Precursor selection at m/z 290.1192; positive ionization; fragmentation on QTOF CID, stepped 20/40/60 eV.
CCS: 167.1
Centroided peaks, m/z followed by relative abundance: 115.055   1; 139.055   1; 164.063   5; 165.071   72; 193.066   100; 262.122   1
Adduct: [M+H-NH3]+
Formula: C19H18N2O2
Smiles: NC(=O)C1CCCN1C(=O)c1ccc2c(c1)Cc1ccccc1-2
